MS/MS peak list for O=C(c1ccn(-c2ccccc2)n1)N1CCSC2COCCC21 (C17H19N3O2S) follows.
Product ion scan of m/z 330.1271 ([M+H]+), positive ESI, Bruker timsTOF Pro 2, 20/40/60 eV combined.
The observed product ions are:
89.039  3 / 116.050  15 / 142.053  8 C9H6N2+ / 142.069  4 C7H12NS+ / 143.061  3 C9H7N2+ / 170.072  3 C10H8N3+ / 171.056  100 C10H7N2O+ / 246.070  5 C12H12N3OS+ / 330.128  35 C17H20N3O2S+
CCS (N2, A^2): 177.5
